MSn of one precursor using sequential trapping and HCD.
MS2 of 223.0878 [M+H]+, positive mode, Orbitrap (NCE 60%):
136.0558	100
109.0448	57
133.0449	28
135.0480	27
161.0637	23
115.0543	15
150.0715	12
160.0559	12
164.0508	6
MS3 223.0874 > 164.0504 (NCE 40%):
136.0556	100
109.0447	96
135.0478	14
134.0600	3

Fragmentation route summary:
C11H12FN2O2+ -(C2H5NO)-> C9H7FNO+
FORMULA: C11H11FN2O2
SMILES: NC(Cc1c[nH]c2cc(F)ccc12)C(=O)O
NAME: 6-Fluoro-DL-tryptophan
